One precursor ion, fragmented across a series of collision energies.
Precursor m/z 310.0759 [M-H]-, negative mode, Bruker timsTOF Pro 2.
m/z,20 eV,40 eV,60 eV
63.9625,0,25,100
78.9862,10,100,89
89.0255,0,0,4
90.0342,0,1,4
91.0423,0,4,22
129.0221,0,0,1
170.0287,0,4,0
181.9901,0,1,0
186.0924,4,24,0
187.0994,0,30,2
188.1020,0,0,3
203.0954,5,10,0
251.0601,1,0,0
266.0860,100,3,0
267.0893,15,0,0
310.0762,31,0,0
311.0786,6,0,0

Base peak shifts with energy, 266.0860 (C13H16NO3S-) first, then 63.9625 (O2S-) at the top of the ramp.
{"fragments": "266.0860 C13H16NO3S-, 203.0954 C12H13NO2-, 186.0924 C12H12NO-, 78.9862 CH3O2S-, 63.9625 O2S-", "formula": "C14H17NO5S", "smiles": "CCC1(C(=O)Nc2cc(C(=O)O)cc(S(C)(=O)=O)c2)CC1", "name": "3-(1-ethylcyclopropaneamido)-5-methanesulfonylbenzoic acid"}
